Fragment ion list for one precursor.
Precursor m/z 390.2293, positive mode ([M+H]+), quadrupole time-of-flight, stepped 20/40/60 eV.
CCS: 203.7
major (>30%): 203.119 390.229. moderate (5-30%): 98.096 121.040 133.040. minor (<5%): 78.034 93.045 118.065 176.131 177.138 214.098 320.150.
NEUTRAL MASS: 389.2216
FRAGMENTS: 203.119 C12H15N2O+; 121.040 C6H5N2O+; 98.096 C6H12N+
FORMULA: C23H27N5O
RDBE: 13
SMILES: C1CCCN(c2ccc(C(=O)Nc3c(C)nn(-c4ccccc4)c3C)cn2)CC1
